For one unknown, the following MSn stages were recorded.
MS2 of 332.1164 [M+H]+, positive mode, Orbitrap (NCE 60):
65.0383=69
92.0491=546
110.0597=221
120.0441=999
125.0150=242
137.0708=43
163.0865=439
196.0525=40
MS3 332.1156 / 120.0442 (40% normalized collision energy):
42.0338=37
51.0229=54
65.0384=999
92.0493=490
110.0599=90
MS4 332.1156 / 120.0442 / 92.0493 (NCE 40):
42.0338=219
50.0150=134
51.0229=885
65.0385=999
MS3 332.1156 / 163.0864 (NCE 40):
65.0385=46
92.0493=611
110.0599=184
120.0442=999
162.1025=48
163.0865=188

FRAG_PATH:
C17H19ClN3O2+, minus C10H13ClN2O gives C7H6NO+, minus CO gives C6H6N+
C17H19ClN3O2+, minus C8H8ClNO gives C9H11N2O+
{"formula": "C17H18ClN3O2", "smiles": "Cc1ccc(C(=O)NCCNC(=O)Cc2ccc(Cl)cc2)cn1", "name": "N-(2-{[(4-chlorophenyl)acetyl]amino}ethyl)-6-methylnicotinamide"}
